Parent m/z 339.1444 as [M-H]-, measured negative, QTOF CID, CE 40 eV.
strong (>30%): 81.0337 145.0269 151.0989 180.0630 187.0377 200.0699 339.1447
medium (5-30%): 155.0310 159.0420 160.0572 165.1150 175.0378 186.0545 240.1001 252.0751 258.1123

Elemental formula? C16H19F3N4O. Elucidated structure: CC1(C)CN(Cc2c[nH]nn2)CC(c2cccc(C(F)(F)F)c2)O1.
